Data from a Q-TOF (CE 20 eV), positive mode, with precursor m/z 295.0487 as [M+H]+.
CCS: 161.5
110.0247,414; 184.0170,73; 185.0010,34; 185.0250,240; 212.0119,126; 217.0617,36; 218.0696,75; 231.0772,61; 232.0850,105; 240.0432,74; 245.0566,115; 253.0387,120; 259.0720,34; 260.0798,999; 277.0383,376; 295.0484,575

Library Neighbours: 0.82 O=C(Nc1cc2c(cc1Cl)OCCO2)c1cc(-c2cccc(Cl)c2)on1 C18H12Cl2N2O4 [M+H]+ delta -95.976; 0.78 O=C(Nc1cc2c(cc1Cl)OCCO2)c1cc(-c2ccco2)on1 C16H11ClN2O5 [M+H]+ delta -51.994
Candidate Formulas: C8H8F2N4O6 (+0.8 ppm), C13H11ClN2O4 (+2.3 ppm), C10H18Cl2F2OS (-3.1 ppm), C12H6N8S (-7.4 ppm); 70 CHNOPSFCl formulas within 10 ppm
Formula: C13H11ClN2O4
Precursor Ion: C13H12ClN2O4+
Rdbe: 9
Smiles: Cc1cc(C(=O)Nc2cc3c(cc2Cl)OCCO3)no1
